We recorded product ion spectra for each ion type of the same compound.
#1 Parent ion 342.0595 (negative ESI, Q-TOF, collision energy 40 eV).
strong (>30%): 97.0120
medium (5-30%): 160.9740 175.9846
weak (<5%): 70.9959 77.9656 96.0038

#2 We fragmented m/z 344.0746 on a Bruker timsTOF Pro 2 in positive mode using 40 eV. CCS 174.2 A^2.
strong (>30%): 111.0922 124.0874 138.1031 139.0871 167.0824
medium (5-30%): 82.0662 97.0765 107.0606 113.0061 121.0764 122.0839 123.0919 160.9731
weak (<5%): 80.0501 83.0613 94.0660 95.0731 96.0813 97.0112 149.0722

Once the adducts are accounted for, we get 343.0668 from 342.0595 as [M-H]-; 343.0673 from 344.0746 as [M+H]+.
- What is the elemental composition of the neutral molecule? C13H17N3O4S2
- Annotated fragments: from the [M+H]+ precursor, 167.0824 C8H11N2O2+; 139.0871 C7H11N2O+; 138.1031 C7H12N3+; 124.0874 C6H10N3+; 111.0922 C6H11N2+
- Output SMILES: Cc1ccsc1S(=O)(=O)NC(C(=O)O)c1c(C)nn(C)c1C
